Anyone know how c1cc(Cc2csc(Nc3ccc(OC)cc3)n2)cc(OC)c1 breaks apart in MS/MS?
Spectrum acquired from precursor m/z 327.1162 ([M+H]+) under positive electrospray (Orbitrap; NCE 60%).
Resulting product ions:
{"peaks": [
  {"mz": 121.0648, "intensity": 100, "assignment": "C8H9O+"},
  {"mz": 204.0353, "intensity": 75, "assignment": "C10H8N2OS+"},
  {"mz": 91.0542, "intensity": 34, "assignment": "C7H7+"},
  {"mz": 219.0590, "intensity": 24, "assignment": "C11H11N2OS+"},
  {"mz": 176.0404, "intensity": 15, "assignment": "C9H8N2S+"},
  {"mz": 191.0274, "intensity": 15, "assignment": "C9H7N2OS+"},
  {"mz": 146.0728, "intensity": 7},
  {"mz": 161.0836, "intensity": 6},
  {"mz": 95.0491, "intensity": 6, "assignment": "C6H7O+"},
  {"mz": 146.0600, "intensity": 6},
  {"mz": 188.0404, "intensity": 5, "assignment": "C10H8N2S+"},
  {"mz": 192.0478, "intensity": 5, "assignment": "C10H10NOS+"},
  {"mz": 206.0511, "intensity": 5, "assignment": "C10H10N2OS+"},
  {"mz": 160.0759, "intensity": 5},
  {"mz": 134.0601, "intensity": 4},
  {"mz": 105.0447, "intensity": 3}
]}
